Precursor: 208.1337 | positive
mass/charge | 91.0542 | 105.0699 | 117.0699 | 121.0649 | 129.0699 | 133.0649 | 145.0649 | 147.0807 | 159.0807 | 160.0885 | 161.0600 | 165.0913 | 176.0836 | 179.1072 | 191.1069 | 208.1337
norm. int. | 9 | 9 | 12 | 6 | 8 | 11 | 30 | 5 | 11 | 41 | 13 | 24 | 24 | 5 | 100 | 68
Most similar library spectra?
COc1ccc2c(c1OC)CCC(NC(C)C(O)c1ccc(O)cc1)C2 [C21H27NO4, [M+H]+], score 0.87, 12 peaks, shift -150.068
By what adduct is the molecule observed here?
[M+H]+
Which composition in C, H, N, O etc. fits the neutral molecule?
C12H17NO2
Classification:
Tetrahydroisoquinolines
Annotated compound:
Salsolidine
Give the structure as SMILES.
COc1cc2c(cc1OC)C(C)NCC2
Taxonomic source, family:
Fabaceae
Instrument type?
Orbitrap ID-X
CE:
stepped or merged NCE 20/30/60
